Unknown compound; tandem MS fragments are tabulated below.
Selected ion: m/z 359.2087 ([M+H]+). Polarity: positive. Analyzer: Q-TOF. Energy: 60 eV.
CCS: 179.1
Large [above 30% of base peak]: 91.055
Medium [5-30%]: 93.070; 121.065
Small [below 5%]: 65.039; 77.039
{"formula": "C19H26N4O3", "smiles": "COc1ccccc1CN(Cc1nnc2n1CCOC2)CC1CCCO1"}
